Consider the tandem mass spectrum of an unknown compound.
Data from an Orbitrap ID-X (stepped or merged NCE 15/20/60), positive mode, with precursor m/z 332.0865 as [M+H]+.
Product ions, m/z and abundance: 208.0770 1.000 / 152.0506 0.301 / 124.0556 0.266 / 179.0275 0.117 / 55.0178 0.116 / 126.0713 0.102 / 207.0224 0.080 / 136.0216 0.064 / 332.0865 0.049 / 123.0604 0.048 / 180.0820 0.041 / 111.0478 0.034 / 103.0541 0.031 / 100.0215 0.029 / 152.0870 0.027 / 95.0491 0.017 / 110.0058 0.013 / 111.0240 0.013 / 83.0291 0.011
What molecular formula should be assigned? C16H14FN3O2S. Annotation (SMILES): CN(C(=O)CCc1nc(-c2cccs2)no1)c1ccccc1F.
